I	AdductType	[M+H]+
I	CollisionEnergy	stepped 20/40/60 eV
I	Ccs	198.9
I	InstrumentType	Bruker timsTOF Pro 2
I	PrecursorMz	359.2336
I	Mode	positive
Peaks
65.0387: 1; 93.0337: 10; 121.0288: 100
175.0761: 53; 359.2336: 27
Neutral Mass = 358.2256
Candidate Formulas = C21H30N2O3 (+1.9 ppm), C10H30N8O6 (-7.0 ppm), C26H30O (-9.3 ppm); 29 CHNOPSFCl formulas within 10 ppm
Formula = C21H30N2O3
Smiles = CC1CN(C2CCOCC2)CCN1C(=O)c1ccc(OCC2CC2)cc1
